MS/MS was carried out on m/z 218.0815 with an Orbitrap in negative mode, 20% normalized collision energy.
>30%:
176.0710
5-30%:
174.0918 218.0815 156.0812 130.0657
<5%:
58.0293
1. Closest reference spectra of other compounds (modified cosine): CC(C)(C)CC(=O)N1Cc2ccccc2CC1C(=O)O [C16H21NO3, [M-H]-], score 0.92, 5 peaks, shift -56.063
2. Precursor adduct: [M-H]-
3. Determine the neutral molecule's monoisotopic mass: 219.0895
4. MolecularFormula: C12H13NO3
5. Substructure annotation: carboxylic acid, amide, benzene ring
6. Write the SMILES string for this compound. CC(=O)N1Cc2ccccc2CC1C(=O)O
